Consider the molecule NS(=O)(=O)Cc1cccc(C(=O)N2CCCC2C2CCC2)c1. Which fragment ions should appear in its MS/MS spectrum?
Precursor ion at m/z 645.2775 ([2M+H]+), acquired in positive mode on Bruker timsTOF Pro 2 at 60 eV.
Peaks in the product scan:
**+, below 5%** 134.061 [C8H8NO+] / 109.101 [C8H13+]
**++, 5-30%** 242.155 [C16H20NO+] / 91.055 [C7H7+]
**+++, above 30% of base peak** 198.023 [C8H8NO3S+] / 119.050 [C8H7O+]
